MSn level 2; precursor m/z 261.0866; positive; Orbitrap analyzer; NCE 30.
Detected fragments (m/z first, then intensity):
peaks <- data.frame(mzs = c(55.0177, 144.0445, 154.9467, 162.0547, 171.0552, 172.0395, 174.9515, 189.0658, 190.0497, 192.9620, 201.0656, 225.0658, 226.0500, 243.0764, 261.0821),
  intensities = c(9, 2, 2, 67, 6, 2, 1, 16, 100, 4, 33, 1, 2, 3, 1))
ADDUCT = [M+H]+
FORMULA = C13H12N2O4
SMILES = O=C(O)CCNC(=O)c1cc2ccccc2c(=O)[nH]1
